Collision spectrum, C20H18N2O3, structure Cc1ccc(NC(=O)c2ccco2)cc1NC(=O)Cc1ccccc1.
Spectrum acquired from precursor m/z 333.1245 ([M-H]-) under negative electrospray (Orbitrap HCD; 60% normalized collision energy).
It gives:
strong (>30%): 147.0556 91.0546 67.0183
medium (5-30%): 241.0614 215.0814 173.0348 117.0339 49.0078 41.9980 41.0028
